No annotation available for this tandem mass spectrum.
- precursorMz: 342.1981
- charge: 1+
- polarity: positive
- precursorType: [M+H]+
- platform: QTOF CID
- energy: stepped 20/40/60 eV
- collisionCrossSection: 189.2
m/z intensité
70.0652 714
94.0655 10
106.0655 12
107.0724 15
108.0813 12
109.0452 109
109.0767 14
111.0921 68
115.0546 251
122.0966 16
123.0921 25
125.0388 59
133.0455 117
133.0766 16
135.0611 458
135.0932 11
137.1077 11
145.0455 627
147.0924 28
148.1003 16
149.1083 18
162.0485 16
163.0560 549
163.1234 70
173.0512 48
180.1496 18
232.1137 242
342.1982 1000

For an [M+H]+ ion, the uncharged species has mass 342.1981 - 1.0073 = 341.1908 Da.
Of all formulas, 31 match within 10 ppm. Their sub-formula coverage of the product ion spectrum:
C20H24FN3O +1.4 ppm, 100%
C17H25F2N3O2 -1.9 ppm, 72%
C13H21F2N9 +5.9 ppm, 82%
The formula C20H24FN3O best accounts for the observed fragments, at +1.4 ppm and RDBE 10.
Breaking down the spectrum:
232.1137 C14H15FNO+, loss of C6H10N2
163.0560 C10H8FO+, loss of C10H17N3
145.0455 C10H6F+, loss of C10H19N3O
135.0611 C9H8F+, loss of C11H17N3O
133.0455 C9H6F+, loss of C11H19N3O
115.0546 C9H7+, loss of C11H18FN3O
70.0652 C4H8N+, loss of C16H17FN2O; pyrrolinium (proline/pyrrolidine immonium)
Formula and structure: C20H24FN3O; Cc1nn(C)c(C)c1C1CCCN1C(=O)C1CC1c1cccc(F)c1
